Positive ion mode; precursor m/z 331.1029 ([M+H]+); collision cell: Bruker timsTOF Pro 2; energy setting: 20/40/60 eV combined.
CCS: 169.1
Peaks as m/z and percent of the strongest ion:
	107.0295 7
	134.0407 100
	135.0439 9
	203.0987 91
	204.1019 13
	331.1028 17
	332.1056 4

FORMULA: C16H15FN4OS
SMILES: N1(Cc2ccc(F)cc2C#N)CCCC1C(=O)Nc1nccs1
